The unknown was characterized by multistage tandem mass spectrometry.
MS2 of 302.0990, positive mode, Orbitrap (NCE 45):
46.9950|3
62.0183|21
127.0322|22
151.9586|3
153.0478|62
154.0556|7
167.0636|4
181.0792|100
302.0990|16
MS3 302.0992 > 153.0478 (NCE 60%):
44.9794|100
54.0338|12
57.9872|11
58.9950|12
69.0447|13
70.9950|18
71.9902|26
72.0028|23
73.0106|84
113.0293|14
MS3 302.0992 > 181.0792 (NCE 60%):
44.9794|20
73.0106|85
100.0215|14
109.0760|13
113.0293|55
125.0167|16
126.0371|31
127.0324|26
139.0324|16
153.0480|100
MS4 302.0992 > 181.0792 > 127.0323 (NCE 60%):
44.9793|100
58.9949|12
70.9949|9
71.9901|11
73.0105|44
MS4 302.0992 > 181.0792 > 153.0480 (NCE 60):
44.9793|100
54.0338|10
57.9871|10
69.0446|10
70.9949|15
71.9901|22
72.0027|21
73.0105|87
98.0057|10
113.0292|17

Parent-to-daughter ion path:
C12H20N3O2S2+ -(C5H11NO2S)-> C7H9N2S+
C12H20N3O2S2+ -(C3H7NO2S)-> C9H13N2S+ -(C4H6)-> C5H7N2S+
C12H20N3O2S2+ -(C3H7NO2S)-> C9H13N2S+ -(C2H4)-> C7H9N2S+
adduct: [M+H]+
formula: C12H19N3O2S2
smiles: Cc1cnc(N2CCCC(NS(=O)(=O)C3CC3)C2)s1
